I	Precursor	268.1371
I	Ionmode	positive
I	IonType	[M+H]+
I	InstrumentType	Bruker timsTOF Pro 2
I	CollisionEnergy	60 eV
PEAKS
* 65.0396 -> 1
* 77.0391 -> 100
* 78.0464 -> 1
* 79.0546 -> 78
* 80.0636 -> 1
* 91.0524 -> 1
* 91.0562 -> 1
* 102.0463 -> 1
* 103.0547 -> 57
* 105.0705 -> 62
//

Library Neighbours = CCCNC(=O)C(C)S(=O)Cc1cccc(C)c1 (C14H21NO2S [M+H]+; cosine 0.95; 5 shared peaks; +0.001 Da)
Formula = C14H21NO2S
Fragments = 105.0705 C8H9+, 79.0546 C6H7+, 77.0391 C6H5+
Groups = amide, methoxy, thioether, benzene ring
Smiles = COc1ccc(C)cc1CSCC(=O)NC(C)C
